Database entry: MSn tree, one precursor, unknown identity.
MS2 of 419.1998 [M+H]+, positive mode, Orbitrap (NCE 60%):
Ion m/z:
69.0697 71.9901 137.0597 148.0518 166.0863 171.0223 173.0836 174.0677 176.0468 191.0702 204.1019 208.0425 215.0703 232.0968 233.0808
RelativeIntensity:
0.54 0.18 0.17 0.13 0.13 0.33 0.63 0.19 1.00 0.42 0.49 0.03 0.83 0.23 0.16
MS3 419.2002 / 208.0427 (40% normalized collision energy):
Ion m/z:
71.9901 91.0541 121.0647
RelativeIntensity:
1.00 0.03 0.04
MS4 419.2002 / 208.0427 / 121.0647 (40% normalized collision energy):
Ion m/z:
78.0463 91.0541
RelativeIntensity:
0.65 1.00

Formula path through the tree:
C22H31N2O4S+, minus C12H21NO2 gives C10H10NO2S+, minus C2HNOS gives C8H9O+
Give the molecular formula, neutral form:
C22H30N2O4S
SMILES:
COc1ccc(OC)c(C2NC(=S)NC(C)=C2C(=O)OC2CCC(C)C(C)C2)c1
